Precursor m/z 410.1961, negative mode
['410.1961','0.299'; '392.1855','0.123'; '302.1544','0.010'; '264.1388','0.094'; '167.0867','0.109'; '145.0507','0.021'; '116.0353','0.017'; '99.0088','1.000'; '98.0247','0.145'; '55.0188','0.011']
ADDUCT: [M-H]-
CANDIDATE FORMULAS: C19H29F4NO4 (+0.3 ppm), C25H30FNOS (+0.4 ppm), C17H31F6NOS (+0.8 ppm), C24H29NO5 (-2.9 ppm), C20H30F5NS (+3.6 ppm); 39 CHNOPSFCl formulas within 5 ppm
FORMULA: C24H29NO5
NEUTRAL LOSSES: H2O (water) to 392.1855
CLASS: Biphenyls and derivatives
GROUPS: carboxylic acid, ester, amide, benzene ring
SMILES: OC(=O)CCC(=O)NC(Cc1ccc(-c2ccccc2)cc1)CC(C)C(=O)OCC
NAME: Sacubitril
INSTRUMENT: Orbitrap ID-X
COLLISION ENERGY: NCE 20%
